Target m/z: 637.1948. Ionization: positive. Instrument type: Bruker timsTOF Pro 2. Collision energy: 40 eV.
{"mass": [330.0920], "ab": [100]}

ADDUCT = [2M+Na]+
FORMULA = C16H15F2NO3
RDBE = 9
